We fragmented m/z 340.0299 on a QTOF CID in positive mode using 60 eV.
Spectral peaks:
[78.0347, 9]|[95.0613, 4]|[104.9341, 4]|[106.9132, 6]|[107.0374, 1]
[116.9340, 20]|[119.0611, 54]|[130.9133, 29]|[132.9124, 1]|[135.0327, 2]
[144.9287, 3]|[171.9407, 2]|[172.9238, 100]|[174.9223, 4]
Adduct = [M+H]+
Formula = C13H14BrN3O3
Precursor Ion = C13H15BrN3O3+
Groups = amide; methoxy; pyrrolidine; furan; imidazole; aryl bromide
Smiles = COC1CC(c2ncc[nH]2)N(C(=O)c2ccoc2Br)C1
